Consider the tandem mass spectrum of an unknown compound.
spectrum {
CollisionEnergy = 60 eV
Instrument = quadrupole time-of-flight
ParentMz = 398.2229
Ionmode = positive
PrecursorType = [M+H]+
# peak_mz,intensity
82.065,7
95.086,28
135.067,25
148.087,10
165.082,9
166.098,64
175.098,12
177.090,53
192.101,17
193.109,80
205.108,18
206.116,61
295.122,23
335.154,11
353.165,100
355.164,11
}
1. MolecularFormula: C18H31N5O3S
2. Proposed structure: CN(C)CC1CC(O)CN1c1cc(NCC2(C)CCS(=O)(=O)CC2)ncn1
